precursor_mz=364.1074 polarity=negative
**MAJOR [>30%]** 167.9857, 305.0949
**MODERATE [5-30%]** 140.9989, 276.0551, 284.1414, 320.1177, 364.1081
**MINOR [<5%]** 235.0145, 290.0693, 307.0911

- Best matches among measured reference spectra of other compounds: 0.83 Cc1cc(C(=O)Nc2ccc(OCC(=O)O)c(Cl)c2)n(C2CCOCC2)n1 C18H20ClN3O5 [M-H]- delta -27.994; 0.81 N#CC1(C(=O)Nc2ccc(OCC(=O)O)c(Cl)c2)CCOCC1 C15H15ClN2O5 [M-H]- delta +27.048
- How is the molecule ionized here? [M-H]-
- Elemental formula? C17H20ClN3O4
- Annotated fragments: 320.1177 C16H19ClN3O2-, 290.0693 C14H13ClN3O2-, 284.1414 C16H18N3O2-, 276.0551 C13H11ClN3O2-, 167.9857 C7H3ClNO2-
- Compound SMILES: CCC(CC)n1nccc1C(=O)Nc1ccc(OCC(=O)O)c(Cl)c1
- Which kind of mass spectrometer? Bruker timsTOF Pro 2
- Energy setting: stepped 20/40/60 eV
- Collision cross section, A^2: 189.5
